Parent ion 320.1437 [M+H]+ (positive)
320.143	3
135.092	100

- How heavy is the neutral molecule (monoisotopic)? 319.1354
- Which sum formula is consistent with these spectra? C16H21N3O2S
- Best-matching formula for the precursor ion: C16H22N3O2S+
- Loss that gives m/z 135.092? C8H11NO2S
- Unsaturation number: 8
- Which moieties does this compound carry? sulfone; aniline nitrogen; benzene ring; pyridine
- Enter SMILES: CCS(=O)(=O)c1ccccc1NCc1cccnc1N(C)C
- Instrument: Bruker timsTOF Pro 2
- Which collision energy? 20 eV
- CCS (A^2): 167.7
